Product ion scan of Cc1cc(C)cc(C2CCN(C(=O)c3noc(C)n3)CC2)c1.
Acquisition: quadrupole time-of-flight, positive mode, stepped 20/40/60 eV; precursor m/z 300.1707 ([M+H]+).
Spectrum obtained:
tall (above 30% of base peak): m/z 258.161,119.086,216.139
medium (5-30%): m/z 173.133,145.102,143.086,131.086,158.110,91.055,188.144,129.070,188.108,128.063,300.171,105.070,133.065,130.078,174.131,159.116,171.118
CCS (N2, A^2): 176.9
